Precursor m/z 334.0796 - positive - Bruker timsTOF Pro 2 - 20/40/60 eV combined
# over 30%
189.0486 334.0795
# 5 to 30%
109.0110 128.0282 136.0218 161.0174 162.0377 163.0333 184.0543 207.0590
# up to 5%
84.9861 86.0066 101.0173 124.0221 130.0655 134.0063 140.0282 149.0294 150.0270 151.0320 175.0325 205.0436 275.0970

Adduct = [M+H]+
Formula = C14H15N5OS2
Smiles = c1ccc2sc(NCC3CN(c4nncs4)CCO3)nc2c1
